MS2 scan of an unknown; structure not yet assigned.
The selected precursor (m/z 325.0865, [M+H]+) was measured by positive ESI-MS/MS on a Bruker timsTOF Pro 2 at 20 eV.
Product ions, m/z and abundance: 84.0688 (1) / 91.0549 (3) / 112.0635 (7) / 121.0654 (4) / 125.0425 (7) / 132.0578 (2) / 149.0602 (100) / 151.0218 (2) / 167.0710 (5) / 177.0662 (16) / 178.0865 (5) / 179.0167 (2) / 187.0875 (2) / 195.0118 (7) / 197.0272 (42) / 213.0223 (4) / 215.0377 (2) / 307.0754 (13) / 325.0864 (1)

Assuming [M+H]+, what neutral mass results? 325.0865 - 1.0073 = 324.0792 Da.
Of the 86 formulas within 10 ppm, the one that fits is C14H16N2O5S (+3.8 ppm, RDBE 8).
Fragment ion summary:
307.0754 C14H15N2O4S+, loss of water (H2O)
213.0223 C9H9O4S+, loss of C5H8N2O
197.0272 C9H9O3S+, loss of C5H8N2O2
195.0118 C9H7O3S+, loss of C5H10N2O2
149.0602 C9H9O2+, loss of C5H8N2O3S
125.0425 C7H9S+, loss of C7H8N2O5
121.0654 C8H9O+, loss of C6H8N2O4S
112.0635 C5H8N2O+, loss of C9H9O4S
Structural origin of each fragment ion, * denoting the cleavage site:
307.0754 *C(=O)c1cc(C)c(C)c(S(=O)(=O)Nc2cnoc2CC)c1
213.0223 *S(=O)(=O)c1cc(C(=O)O)cc(C)c1C
197.0272 *C(=O)c1cc(C)c(C)c(S(*)(=O)=O)c1
195.0118 *C(=O)c1cc(C)c(C)c(S(*)(=O)=O)c1
Identified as Cc1cc(C(=O)O)cc(S(=O)(=O)Nc2cnoc2CC)c1C (molecular formula C14H16N2O5S).
